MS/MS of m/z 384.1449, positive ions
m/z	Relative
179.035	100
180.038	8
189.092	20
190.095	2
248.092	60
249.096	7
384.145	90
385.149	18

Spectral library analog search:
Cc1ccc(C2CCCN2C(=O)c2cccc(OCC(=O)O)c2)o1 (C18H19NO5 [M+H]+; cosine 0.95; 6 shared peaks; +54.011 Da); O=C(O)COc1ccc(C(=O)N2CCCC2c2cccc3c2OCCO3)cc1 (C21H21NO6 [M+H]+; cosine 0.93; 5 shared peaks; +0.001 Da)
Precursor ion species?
[M+H]+
Exact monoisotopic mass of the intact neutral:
383.1369
Formulas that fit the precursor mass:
C9H19ClF5N9 (+1.1 ppm), C21H21NO6 (+1.9 ppm), C15H22F4N3O2P (-2.5 ppm), C12H26ClF3N3O3P (+6.2 ppm), C17H23FN3O4P (-8.9 ppm); 100 CHNOPSFCl formulas within 10 ppm
Suggest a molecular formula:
C21H21NO6
Deduced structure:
O=C(O)COc1cccc(C(=O)N2CCCC2c2cccc3c2OCCO3)c1
Instrument:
Bruker timsTOF Pro 2
Energy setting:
20 eV
CCS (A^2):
182.5
